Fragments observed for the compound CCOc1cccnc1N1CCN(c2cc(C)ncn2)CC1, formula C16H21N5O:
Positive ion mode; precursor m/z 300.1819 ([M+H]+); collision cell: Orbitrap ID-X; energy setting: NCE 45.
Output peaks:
1) 136.0869 = 100
2) 163.0866 = 93
3) 191.1179 = 56
4) 110.0712 = 51
5) 137.0709 = 47
6) 165.1023 = 27
7) 162.0787 = 23
8) 109.0760 = 18
9) 161.0710 = 15
10) 162.1026 = 9
11) 192.1132 = 7
12) 122.0712 = 4
13) 135.0553 = 4
14) 149.0709 = 3
15) 300.1823 = 3
16) 133.0760 = 3
